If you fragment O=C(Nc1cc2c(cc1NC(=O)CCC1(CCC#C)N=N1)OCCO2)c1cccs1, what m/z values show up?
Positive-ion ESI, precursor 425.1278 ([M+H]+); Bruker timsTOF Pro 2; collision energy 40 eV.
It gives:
110.9903|100; 259.0544|35; 190.0745|7; 166.0743|7; 77.0386|5; 112.9859|4; 189.0664|4; 231.0224|4
